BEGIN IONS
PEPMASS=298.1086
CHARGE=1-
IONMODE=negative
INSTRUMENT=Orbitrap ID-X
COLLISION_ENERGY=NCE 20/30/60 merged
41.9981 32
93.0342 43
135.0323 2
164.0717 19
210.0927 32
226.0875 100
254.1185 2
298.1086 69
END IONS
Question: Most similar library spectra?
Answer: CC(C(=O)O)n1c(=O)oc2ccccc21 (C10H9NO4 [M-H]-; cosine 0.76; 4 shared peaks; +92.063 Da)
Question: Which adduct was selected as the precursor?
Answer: [M-H]-
Question: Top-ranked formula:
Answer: C17H17NO4
Question: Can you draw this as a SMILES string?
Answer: CCOc1ccc(C(=O)NCc2cccc(C(=O)O)c2)cc1
